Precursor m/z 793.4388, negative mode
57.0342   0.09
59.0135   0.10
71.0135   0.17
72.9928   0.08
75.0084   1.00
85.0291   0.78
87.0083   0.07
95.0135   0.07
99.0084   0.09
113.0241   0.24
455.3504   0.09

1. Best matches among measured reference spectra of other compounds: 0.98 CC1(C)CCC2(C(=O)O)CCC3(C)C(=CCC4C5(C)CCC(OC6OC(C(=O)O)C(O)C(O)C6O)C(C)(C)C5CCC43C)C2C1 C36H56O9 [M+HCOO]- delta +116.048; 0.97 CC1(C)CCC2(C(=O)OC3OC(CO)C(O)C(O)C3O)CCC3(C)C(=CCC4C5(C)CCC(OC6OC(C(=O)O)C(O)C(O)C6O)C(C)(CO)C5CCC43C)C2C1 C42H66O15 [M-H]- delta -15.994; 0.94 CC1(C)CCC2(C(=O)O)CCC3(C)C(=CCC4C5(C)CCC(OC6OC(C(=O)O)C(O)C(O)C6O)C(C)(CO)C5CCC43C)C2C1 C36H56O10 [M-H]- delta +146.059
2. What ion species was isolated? [M-H]-
3. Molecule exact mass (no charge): 794.4453
4. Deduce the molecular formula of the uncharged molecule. C42H66O14
5. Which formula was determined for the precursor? C42H65O14-
6. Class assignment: Lipids and lipid-like molecules > Prenol lipids > Terpene glycosides
7. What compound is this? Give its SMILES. CC1(C)CCC2(C(=O)OC3OC(CO)C(O)C(O)C3O)CCC3(C)C(=CCC4C5(C)CCC(OC6OC(C(=O)O)C(O)C(O)C6O)C(C)(C)C5CCC43C)C2C1
8. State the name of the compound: Wedelin
9. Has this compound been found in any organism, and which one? Panax japonicus, Chenopodium quinoa, among others
10. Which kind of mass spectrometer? Orbitrap ID-X
11. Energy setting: 60% (normalized)
